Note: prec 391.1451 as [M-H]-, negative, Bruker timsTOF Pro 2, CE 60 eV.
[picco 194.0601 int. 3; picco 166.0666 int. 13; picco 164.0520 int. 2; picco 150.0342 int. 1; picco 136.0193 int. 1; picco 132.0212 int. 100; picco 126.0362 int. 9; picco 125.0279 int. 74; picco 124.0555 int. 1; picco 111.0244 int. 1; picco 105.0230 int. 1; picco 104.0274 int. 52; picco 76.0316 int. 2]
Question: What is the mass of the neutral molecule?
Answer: 392.1536
Question: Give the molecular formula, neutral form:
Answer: C23H21FN2O3
Question: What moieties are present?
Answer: amide, benzene ring, pyridine, aryl fluoride
Question: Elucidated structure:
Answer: CC1CN(C(=O)Cc2cccc(OCc3cccnc3)c2)c2ccc(F)cc2O1
